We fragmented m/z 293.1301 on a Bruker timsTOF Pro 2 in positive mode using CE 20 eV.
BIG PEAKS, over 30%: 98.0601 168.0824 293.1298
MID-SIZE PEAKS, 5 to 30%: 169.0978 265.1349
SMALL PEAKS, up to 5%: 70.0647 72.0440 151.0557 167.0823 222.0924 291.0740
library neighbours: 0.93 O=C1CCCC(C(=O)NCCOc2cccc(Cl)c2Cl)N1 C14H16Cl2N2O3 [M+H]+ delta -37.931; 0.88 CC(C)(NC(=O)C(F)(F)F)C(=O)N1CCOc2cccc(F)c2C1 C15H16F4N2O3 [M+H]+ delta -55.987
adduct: [M+H]+
candidate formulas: C8H17FN8OS (-0.6 ppm), C15H17FN2O3 (+1.7 ppm), C12H18F2N2O4 (-2.2 ppm), C14H22ClFO3 (-4.5 ppm), C15H20N2O2S (-5.9 ppm); 30 CHNOPSFCl formulas within 10 ppm
formula: C15H17FN2O3
neutral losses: CO (carbon monoxide) to 265.1349
name: (6R)-6-(6-fluoro-2,3,4,5-tetrahydro-1,4-benzoxazepine-4-carbonyl)piperidin-2-one
smiles: O=C1CCCC(C(=O)N2CCOc3cccc(F)c3C2)N1
